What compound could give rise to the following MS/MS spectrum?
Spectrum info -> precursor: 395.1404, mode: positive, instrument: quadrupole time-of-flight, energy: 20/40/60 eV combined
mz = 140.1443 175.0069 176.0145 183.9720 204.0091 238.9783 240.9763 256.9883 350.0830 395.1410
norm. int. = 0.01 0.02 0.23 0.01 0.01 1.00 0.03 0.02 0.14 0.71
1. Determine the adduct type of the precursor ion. [M+H]+
2. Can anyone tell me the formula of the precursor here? C19H25Cl2N4O+
3. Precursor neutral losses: C2H7N (dimethylamine or ethylamine) to 350.0830
4. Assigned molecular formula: C19H24Cl2N4O
5. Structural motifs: amide; tertiary amine; benzene ring; piperidine; pyrazole; aryl chloride
6. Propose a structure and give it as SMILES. CN(C)CCC1CCN(C(=O)c2ccn(-c3ccc(Cl)c(Cl)c3)n2)CC1
7. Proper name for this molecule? (2-{1-[1-(3,4-dichlorophenyl)-1H-pyrazole-3-carbonyl]piperidin-4-yl}ethyl)dimethylamine
